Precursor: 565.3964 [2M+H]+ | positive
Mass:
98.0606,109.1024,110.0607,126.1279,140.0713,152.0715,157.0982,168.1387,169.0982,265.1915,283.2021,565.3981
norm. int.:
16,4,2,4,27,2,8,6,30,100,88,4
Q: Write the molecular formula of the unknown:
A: C15H26N2O3
Q: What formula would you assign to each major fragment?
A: 283.2021 C15H27N2O3+, 265.1915 C15H25N2O2+, 169.0982 C8H13N2O2+, 140.0713 C7H10NO2+, 98.0606 C5H8NO+
Q: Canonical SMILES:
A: CC1(C)CCCC1(O)CNC(=O)CC1CCCC(=O)N1
Q: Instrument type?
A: Bruker timsTOF Pro 2
Q: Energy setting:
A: 20/40/60 eV combined
Q: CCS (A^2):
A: 234.8
